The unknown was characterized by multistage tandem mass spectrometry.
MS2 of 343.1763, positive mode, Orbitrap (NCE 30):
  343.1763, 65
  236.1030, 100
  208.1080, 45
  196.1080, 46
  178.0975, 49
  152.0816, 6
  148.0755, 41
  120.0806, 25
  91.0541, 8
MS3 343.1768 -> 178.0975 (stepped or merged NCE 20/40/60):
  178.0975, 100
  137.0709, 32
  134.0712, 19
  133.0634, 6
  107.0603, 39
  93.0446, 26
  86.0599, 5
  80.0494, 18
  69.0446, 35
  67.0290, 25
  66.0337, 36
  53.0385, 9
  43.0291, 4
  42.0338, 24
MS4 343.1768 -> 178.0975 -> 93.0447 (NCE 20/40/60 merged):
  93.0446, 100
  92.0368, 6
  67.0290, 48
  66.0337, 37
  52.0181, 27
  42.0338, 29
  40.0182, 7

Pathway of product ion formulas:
C18H23N4O3+ -(C9H11NO2)-> C9H12N3O+ -(C4H7NO)-> C5H5N2+
Question: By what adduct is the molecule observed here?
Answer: [M+H]+
Question: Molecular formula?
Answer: C18H22N4O3
Question: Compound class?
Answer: Benzene and substituted derivatives / Anilides
Question: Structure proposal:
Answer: Cc1cc(=O)n(CC(=O)N(C)c2ccccc2)c(N2CCOCC2)n1
Question: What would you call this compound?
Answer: N-METHYL-2-[4-METHYL-2-(MORPHOLIN-4-YL)-6-OXO-1,6-DIHYDROPYRIMIDIN-1-YL]-N-PHENYLACETAMIDE
